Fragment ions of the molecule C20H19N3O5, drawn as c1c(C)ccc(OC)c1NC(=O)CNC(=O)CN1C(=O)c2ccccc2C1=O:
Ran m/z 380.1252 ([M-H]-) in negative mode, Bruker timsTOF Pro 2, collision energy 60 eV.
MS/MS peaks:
77.0389:5 132.0441:4 146.0256:53 148.0407:100 183.0574:5
CCS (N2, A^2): 200.7
